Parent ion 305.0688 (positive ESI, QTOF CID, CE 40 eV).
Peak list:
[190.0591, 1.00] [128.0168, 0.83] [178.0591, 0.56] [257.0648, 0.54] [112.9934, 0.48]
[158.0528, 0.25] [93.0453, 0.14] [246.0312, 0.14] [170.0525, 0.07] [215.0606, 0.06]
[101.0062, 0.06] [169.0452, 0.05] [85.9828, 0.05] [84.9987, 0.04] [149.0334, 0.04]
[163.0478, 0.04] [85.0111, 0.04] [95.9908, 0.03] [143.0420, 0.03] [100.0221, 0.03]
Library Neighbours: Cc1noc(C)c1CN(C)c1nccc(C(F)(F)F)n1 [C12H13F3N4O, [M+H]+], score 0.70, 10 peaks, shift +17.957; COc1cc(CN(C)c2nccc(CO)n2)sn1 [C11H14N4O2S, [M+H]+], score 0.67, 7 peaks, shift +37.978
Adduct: [M+H]+
Candidate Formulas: C14H5FN8 (-2.0 ppm), C11H17ClF3O2P (+2.8 ppm), C11H11F3N4OS (+3.1 ppm), C13H10ClFN6 (-8.0 ppm); 66 CHNOPSFCl formulas within 10 ppm
Formula: C11H11F3N4OS
Name: N-[(3-methoxy-1,2-thiazol-5-yl)methyl]-N-methyl-4-(trifluoromethyl)pyrimidin-2-amine
Smiles: COc1cc(CN(C)c2nccc(C(F)(F)F)n2)sn1
